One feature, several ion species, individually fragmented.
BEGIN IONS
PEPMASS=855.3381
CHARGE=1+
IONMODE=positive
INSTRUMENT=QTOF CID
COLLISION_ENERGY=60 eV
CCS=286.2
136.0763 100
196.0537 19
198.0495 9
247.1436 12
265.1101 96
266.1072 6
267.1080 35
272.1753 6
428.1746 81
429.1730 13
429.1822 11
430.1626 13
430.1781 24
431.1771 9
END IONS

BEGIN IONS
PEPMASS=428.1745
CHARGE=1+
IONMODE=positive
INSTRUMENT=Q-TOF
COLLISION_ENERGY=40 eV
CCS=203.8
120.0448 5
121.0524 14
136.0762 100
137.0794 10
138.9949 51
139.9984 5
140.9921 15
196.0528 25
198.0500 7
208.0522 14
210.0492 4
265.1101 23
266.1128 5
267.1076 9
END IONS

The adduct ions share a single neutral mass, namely 427.1654 from 855.3381 as [2M+H]+; 427.1672 from 428.1745 as [M+H]+.
Identify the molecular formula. C23H26ClN3O3
Write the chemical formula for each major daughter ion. from the [2M+H]+ precursor, 272.1753 C16H22N3O+, 265.1101 C14H18ClN2O+, 196.0537 C10H11ClNO+, 136.0763 C8H10NO+
Which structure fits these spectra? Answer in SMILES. COc1ccccc1N1CCC(N2CCCN(C(=O)c3ccc(Cl)cc3)CC2)C1=O
Name: 3-[4-(4-chlorobenzoyl)-1,4-diazepan-1-yl]-1-(2-methoxyphenyl)pyrrolidin-2-one
